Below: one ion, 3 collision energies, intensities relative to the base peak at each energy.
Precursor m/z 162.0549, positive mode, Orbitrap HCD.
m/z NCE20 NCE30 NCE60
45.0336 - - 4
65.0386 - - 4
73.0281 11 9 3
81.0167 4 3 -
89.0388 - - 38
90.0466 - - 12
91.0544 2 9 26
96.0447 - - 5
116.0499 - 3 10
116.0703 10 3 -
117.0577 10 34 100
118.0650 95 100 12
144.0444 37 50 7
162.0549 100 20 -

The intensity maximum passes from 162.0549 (C9H8NO2+) at low energy to 117.0577 (C8H7N+) at high energy.
1. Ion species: [M+H]+
2. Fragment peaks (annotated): 144.0444 C9H6NO+; 118.0650 C8H8N+; 117.0577 C8H7N+; 116.0499 C8H6N+
3. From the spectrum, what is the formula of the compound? C9H7NO2
4. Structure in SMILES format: O=C(O)c1ccn2ccccc12
5. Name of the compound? Indolizine-1-carboxylic acid
